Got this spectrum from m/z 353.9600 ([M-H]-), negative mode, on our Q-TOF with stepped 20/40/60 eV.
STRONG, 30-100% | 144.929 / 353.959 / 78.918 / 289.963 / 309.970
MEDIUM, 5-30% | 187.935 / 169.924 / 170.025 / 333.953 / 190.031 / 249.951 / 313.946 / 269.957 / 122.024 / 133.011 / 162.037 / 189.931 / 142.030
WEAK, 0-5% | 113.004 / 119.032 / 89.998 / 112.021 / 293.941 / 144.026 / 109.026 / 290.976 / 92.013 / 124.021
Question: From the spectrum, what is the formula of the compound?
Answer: C11H9BrF3NO4
Question: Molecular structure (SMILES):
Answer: O=C(O)C1CN(C(=O)c2occc2Br)CC1C(F)(F)F
